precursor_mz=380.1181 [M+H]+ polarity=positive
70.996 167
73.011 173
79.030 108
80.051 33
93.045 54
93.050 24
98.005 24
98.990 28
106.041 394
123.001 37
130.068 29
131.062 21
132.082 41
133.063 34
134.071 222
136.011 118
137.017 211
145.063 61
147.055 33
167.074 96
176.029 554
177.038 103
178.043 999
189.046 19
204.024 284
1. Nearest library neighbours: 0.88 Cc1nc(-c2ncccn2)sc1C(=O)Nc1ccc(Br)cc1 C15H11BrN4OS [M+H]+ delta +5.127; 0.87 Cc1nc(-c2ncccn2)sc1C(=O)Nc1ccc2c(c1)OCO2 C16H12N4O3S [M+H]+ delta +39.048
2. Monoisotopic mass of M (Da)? 379.1103
3. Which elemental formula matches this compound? C19H17N5O2S
4. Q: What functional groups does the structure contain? amide, lactam, benzene ring, thiazole, pyrimidine
5. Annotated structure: Cc1nc(-c2ncccn2)sc1C(=O)Nc1ccc2c(c1)CCCC(=O)N2
6. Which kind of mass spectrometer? Bruker timsTOF Pro 2
7. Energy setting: 60 eV
8. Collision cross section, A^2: 191.8
